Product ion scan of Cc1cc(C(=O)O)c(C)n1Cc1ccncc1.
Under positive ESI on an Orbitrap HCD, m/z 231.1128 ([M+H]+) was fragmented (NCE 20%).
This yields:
major (over 30%): 231.1127 [C13H15N2O2+] | moderate (5 to 30%): 93.0572 [C6H7N+] / 187.1229 [C12H15N2+]
